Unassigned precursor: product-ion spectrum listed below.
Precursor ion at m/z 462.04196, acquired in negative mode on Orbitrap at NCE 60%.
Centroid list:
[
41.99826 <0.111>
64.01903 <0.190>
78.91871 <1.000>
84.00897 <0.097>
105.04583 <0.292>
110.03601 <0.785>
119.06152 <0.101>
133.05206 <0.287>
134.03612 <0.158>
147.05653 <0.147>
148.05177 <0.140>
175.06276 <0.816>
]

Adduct [M+HCOO]- -> M = 462.04196 - 44.9982 = 417.0438 Da
Allowing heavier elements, C17H16BrN5O3 fits at +0.3 ppm (RDBE 12).
Product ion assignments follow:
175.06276 C8H7N4O-, loss of C10H10BrNO4
134.03612 C6H4N3O-, loss of C12H13BrN2O4
133.05206 C6H5N4-, loss of C12H12BrNO5
78.91871 Br-, loss of C18H17N5O5; bromide
64.01903 C4H2N-, loss of C14H15BrN4O5
Observed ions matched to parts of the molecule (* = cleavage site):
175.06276 *c1cnn(-c2ccc(=O)[nH]n2)c1C
134.03612 *CNC(=O)c1cnn(*)c1C
The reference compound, c1(C)c(C(=O)NCC(O)c2cccc(Br)c2)cnn1-c1ccc(=O)[nH]n1, has the formula C17H16BrN5O3.
